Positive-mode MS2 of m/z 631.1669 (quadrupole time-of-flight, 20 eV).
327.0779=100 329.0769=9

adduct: [2M+Na]+
neutral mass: 304.0882
formula: C15H16N2O3S
